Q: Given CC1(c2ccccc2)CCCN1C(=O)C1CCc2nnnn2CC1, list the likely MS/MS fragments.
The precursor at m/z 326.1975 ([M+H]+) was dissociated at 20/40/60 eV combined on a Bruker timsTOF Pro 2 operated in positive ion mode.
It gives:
M/Z	Height
91.055	60
105.071	33
112.077	97
115.055	31
117.071	83
128.063	14
129.070	16
130.079	32
143.086	13
145.102	100
154.098	12
256.170	30
298.192	43
326.198	88
Ion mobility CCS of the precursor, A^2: 177.3
